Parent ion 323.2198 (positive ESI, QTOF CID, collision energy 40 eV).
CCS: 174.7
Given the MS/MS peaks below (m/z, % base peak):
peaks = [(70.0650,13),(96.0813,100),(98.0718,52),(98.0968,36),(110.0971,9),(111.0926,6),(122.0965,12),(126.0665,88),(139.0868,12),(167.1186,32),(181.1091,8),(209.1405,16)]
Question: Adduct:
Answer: [M+H]+
Question: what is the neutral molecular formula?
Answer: C15H26N6O2
Question: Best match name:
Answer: 1-(1-{[3-(dimethylamino)-1,2,4-oxadiazol-5-yl]methyl}piperidin-4-yl)pyrrolidine-2-carboxamide
Question: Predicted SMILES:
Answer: CN(C)c1noc(CN2CCC(N3CCCC3C(N)=O)CC2)n1
